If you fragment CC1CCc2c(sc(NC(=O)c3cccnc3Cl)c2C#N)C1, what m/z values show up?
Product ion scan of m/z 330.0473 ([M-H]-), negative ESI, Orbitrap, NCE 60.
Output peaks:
tall, 30-100%: 111.995 [C5H3ClN-]
medium, 5-30%: 189.048,190.056,330.046 [C16H13ClN3OS-],252.023
short, 0-5%: 287.999 [C13H7ClN3OS-],174.996,174.025
